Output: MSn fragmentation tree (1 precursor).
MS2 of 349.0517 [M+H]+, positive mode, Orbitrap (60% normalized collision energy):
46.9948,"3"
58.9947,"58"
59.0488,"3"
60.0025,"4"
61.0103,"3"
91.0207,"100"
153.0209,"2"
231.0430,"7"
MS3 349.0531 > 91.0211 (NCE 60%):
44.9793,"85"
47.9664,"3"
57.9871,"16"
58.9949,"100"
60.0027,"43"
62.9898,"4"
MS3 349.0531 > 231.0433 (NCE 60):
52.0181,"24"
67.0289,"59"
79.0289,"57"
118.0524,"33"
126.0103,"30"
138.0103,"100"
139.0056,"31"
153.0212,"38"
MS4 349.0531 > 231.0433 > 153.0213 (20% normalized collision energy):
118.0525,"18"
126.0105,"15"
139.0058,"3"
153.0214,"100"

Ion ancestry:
C15H14ClN4O2S+ -(C12H7ClN4O)-> C3H7OS+
C15H14ClN4O2S+ -(C4H6O2S)-> C11H8ClN4+
1. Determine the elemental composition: C15H13ClN4O2S
2. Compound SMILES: COC(=O)C(C)Sc1ccc2nnc(-c3ccc(Cl)cc3)n2n1
